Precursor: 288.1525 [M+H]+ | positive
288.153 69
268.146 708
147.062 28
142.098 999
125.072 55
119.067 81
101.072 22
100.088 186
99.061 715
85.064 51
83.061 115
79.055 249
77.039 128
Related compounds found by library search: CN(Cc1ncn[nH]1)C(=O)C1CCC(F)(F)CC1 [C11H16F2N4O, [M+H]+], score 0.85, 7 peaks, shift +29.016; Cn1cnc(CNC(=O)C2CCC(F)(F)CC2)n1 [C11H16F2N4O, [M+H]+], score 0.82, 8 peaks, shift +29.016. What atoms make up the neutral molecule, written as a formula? C13H19F2N3O2. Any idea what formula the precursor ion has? C13H20F2N3O2+. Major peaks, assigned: 268.146 C13H19FN3O2+; 142.098 C6H12N3O+; 119.067 C6H9F2+; 100.088 C4H10N3+; 99.061 C6H8F+; 85.064 C5H9O+; 83.061 C4H7N2+. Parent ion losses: FH (hydrogen fluoride) to 268.146. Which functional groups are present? amide. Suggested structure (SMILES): Cc1nc(CCN(C)C(=O)C2CCCC(F)(F)C2)no1. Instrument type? Bruker timsTOF Pro 2. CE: stepped 20/40/60 eV. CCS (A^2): 164.7.
